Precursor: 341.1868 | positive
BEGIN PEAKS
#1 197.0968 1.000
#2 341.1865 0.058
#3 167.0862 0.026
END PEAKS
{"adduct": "[M+H]+", "candidate_formulas": "C20H24N2O3 (+2.4 ppm), C18H26F2N2S (+3.1 ppm), C16H28F3O2P (+4.8 ppm), C15H33ClN2S2 (+6.3 ppm); 41 CHNOPSFCl formulas within 10 ppm", "formula": "C20H24N2O3", "smiles": "COc1cc(-c2ccccc2)ccc1CN1CC(OC)CC1C(N)=O", "instrument": "Bruker timsTOF Pro 2", "collision_energy": "20 eV", "ccs": "183.5"}
